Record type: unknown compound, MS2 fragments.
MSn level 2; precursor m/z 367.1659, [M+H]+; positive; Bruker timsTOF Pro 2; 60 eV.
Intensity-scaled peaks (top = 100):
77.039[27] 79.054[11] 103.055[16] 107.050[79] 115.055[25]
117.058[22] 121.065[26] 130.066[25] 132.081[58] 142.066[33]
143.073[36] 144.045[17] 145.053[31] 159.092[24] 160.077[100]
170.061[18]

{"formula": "C21H22N2O4", "groups": "ester, amide, phenol, methoxy, benzene ring, indole", "smiles": "C(c1c[nH]c2ccccc12)C(NC(=O)CCc1ccccc1O)C(=O)OC", "name": "methyl (2S)-2-[3-(2-hydroxyphenyl)propanamido]-3-(1H-indol-3-yl)propanoate"}
